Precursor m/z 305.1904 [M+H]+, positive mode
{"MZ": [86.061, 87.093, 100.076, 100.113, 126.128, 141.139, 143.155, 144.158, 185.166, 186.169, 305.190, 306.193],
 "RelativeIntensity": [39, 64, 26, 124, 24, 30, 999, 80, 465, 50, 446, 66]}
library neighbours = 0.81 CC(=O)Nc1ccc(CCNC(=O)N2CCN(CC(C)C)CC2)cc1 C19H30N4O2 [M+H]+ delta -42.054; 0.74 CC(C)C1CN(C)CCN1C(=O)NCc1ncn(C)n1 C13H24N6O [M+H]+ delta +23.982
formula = C14H28N2O3S
precursor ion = C14H29N2O3S+
fragments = 185.166 C10H21N2O+, 143.155 C8H19N2+, 100.113 C6H14N+, 87.093 C4H11N2+, 86.061 C4H8NO+
groups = amide, sulfone, tertiary amine, piperazine
name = 1-[4-methyl-2-(propan-2-yl)piperazin-1-yl]-2-(2-methylpropane-2-sulfonyl)ethan-1-one
smiles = CC(C)C1CN(C)CCN1C(=O)CS(=O)(=O)C(C)(C)C
instrument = Bruker timsTOF Pro 2
collision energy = stepped 20/40/60 eV
ccs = 169.0
